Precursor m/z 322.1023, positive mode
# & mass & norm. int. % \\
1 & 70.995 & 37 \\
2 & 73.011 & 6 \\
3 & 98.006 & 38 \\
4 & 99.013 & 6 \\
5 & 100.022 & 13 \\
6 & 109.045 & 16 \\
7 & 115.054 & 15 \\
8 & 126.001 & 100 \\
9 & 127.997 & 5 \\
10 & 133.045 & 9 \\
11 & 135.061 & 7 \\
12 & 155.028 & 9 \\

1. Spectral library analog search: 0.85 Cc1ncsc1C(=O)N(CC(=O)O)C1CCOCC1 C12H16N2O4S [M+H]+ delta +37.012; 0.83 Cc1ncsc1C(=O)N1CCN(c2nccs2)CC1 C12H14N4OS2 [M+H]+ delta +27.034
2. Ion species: [M+H]+
3. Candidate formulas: C15H16FN3O2S (+0.9 ppm), C20H13F2NO (-4.7 ppm), C17H14F3NO2 (-8.2 ppm), C12H17ClF5NO (+9.8 ppm); 61 CHNOPSFCl formulas within 10 ppm
4. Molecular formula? C15H16FN3O2S
5. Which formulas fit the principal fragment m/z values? 126.001 C5H4NOS+, 115.054 C9H7+, 109.045 C7H6F+, 100.022 C4H6NS+, 98.006 C4H4NS+
6. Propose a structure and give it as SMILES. Cc1ncsc1C(=O)NCC(Cc1ccc(F)cc1)C(N)=O
7. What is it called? 2-[(4-fluorophenyl)methyl]-3-[(4-methyl-1,3-thiazol-5-yl)formamido]propanamide
8. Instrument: Bruker timsTOF Pro 2
9. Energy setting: 60 eV
10. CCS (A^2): 168.5
